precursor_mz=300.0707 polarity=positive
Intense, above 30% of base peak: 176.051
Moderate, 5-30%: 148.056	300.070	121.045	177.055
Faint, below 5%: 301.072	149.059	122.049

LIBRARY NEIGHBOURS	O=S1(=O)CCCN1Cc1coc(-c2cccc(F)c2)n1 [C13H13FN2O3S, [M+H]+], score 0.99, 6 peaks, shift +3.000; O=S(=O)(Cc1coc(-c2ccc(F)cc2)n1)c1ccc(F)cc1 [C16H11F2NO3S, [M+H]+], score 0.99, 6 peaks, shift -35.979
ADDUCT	[M+H]+
FORMULA	C13H14FNO4S
PRECURSOR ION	C13H15FNO4S+
FRAGMENTS	176.051 C10H7FNO+; 148.056 C9H7FN+
GROUPS	sulfone; methoxy; benzene ring; aryl fluoride
NAME	2-(4-fluorophenyl)-4-[(2-methoxyethanesulfonyl)methyl]-1,3-oxazole
SMILES	COCCS(=O)(=O)Cc1coc(-c2ccc(F)cc2)n1
INSTRUMENT	Bruker timsTOF Pro 2
COLLISION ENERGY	20 eV
CCS	163.6
